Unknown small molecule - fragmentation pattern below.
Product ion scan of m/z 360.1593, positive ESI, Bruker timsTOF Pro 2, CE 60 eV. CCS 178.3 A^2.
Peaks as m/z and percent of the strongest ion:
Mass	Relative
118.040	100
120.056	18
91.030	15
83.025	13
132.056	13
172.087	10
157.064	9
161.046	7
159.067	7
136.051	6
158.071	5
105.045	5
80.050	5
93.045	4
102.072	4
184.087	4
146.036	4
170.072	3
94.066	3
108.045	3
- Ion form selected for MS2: [M+H]+
- So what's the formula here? C16H18FN7O2
- Predicted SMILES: Cc1nnc(N2CC(F)CC2CN(C)C(=O)c2nccn3ccnc23)o1
